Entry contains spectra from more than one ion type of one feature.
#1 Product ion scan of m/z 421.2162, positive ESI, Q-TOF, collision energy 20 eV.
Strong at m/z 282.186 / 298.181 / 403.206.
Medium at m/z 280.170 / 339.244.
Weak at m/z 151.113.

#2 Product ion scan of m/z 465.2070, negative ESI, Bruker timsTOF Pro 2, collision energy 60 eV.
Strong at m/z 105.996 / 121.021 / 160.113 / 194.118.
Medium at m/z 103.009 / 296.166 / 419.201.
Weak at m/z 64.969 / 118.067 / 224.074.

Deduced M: 420.2089 from 421.2162 as [M+H]+; 420.2088 from 465.2070 as [M+HCOO]-.
Q: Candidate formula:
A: C22H32N2O4S
Q: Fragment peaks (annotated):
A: from the [M+H]+ precursor, 403.206 C22H31N2O3S+, 298.181 C19H24NO2+, 282.186 C19H24NO+, 280.170 C19H22NO+
Q: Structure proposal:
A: CC(C)NS(=O)(=O)Cc1ccc(CNC(=O)C23CC4CC(CC(O)(C4)C2)C3)cc1
